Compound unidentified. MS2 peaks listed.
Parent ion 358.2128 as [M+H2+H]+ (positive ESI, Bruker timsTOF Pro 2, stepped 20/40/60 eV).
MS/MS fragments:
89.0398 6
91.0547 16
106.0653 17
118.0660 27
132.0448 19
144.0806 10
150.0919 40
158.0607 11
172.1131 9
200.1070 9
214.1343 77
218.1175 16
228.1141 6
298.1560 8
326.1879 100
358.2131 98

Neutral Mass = 355.1896
Precursor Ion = C20H28N3O3+
Fragments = 326.1879 C19H24N3O2+, 218.1175 C13H16NO2+, 158.0607 C10H8NO+, 150.0919 C9H12NO+, 132.0448 C8H6NO+, 118.0660 C8H8N+, 106.0653 C7H8N+, 91.0547 C7H7+
Neutral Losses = CH4O (methanol) to 326.1879
Formula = C20H25N3O3
Rdbe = 10
Groups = methoxy; secondary amine; benzene ring; furan; pyrazole
Smiles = CCn1cc(C2OCCCC2NCc2cc3cc(OC)ccc3o2)cn1
